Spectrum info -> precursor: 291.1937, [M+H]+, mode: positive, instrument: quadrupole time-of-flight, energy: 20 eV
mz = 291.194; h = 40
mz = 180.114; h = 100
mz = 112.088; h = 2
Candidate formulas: C11H23FN6O2 (-0.8 ppm), C12H27N4O2P (-2.5 ppm), C14H22N6O (+3.2 ppm); 12 CHNOPSFCl formulas within 10 ppm. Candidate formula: C14H22N6O. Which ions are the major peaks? 180.114 C9H14N3O+. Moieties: tertiary amine; piperidine. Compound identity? 1-[(4-ethyl-5-methyl-4H-1,2,4-triazol-3-yl)methyl]-3-(3-methyl-1,2,4-oxadiazol-5-yl)piperidine. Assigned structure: CCn1c(C)nnc1CN1CCCC(c2nc(C)no2)C1.
